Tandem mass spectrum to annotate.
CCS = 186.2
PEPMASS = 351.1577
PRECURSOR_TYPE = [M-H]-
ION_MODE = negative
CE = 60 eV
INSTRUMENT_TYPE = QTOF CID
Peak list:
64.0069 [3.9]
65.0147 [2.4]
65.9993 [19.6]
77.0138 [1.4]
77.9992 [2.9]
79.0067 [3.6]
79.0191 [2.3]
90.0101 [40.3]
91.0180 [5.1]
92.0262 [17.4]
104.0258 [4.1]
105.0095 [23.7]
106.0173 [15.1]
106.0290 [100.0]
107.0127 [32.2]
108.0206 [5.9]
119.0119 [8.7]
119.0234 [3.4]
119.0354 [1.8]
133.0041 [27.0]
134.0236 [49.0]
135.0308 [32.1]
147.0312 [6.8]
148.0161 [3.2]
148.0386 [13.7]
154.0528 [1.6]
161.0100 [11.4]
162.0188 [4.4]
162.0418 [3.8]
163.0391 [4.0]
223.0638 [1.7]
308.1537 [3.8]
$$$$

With [M-H]- as the ion type, we get M = 351.1577 + 1.0073 = 352.1650.
Formula: C18H20N6O2, +0.6 ppm, RDBE 12 (one of 59 candidates at 10 ppm).
Reading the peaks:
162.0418 C6H4N5O-, loss of C12H15NO
162.0188 C6H2N4O2-, loss of C12H17N2
161.0100 C6HN4O2-, loss of C12H18N2
147.0312 C6H3N4O-, loss of C12H16N2O
135.0308 C5H3N4O-, loss of C13H16N2O
Rough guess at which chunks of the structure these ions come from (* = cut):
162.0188 *C(=O)c1n[nH]c2c(=O)[nH]cnc12
161.0100 *C(=O)c1n[nH]c2c(=O)[nH]cnc12
135.0308 *c1n[nH]c2c(=O)[nH]cnc12
Final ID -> CN(Cc1ccccc1N1CCCC1)C(=O)c1n[nH]c2c(=O)[nH]cnc12 | C18H20N6O2
